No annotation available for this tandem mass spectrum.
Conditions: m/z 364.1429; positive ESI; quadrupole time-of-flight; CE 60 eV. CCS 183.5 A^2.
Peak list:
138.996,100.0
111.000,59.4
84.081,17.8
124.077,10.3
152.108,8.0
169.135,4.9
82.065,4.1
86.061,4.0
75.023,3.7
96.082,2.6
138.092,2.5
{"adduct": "[M+H]+", "precursor_ion": "C18H23ClN3O3+", "fragments": "169.135 C9H17N2O+; 152.108 C9H14NO+; 138.996 C7H4ClO+; 124.077 C7H10NO+; 111.000 C6H4Cl+; 86.061 C4H8NO+; 84.081 C5H10N+; 82.065 C5H8N+", "diagnostic_ions": "84.081 = tetrahydropyridinium (piperidine type)", "formula": "C18H22ClN3O3", "rdbe": "9", "groups": "amide, lactam, benzene ring, piperidine, aryl chloride", "smiles": "C(NC(=O)c1cccc(Cl)c1)C(=O)N1CCC(N2CCCC2=O)CC1"}
